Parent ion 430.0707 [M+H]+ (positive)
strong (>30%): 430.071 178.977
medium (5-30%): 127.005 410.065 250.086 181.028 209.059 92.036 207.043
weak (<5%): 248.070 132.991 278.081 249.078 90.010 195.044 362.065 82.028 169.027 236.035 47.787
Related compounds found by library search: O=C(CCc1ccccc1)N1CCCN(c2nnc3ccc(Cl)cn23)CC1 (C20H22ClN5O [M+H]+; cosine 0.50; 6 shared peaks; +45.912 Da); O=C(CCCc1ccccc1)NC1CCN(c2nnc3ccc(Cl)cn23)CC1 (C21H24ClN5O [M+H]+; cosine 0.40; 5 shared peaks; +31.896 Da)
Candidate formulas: C17H15ClF3N5OS (-0.9 ppm), C16H13F2N3O9 (+3.4 ppm), C20H8F5N5O (-3.4 ppm), C16H14ClF2N5O5 (-4.0 ppm); 135 CHNOPSFCl formulas within 5 ppm
What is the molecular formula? C17H15ClF3N5OS
Q: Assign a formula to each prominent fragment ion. 410.065 C17H15ClF2N5OS+, 250.086 C11H13ClN5+, 178.977 C6H2F3OS+
Proposed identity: 1-{6-CHLORO-[1,2,4]TRIAZOLO[4,3-A]PYRIDIN-3-YL}-4-[5-(TRIFLUOROMETHYL)THIOPHENE-2-CARBONYL]-1,4-DIAZEPANE
Deduced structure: c1(C(=O)N2CCCN(c3nnc4ccc(Cl)cn34)CC2)ccc(C(F)(F)F)s1
Instrument: Orbitrap ID-X
Collision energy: stepped or merged NCE 20/45/60
